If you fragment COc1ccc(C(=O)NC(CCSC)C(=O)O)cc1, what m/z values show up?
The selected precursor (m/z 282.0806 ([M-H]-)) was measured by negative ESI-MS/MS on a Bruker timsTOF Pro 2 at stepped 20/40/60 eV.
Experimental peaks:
92.0260 10 C6H4O-
93.0345 4 C6H5O-
106.0417 4 C7H6O-
107.0495 4 C7H7O-
120.0212 6 C7H4O2-
160.0397 7 C9H6NO2-
162.0551 5 C9H8NO2-
176.0721 23 C10H10NO2-
190.0874 42 C11H12NO2-
234.0764 58 C12H12NO4-
238.0904 43 C12H16NO2S-
282.0804 100 C13H16NO4S-
Collision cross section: 256.2
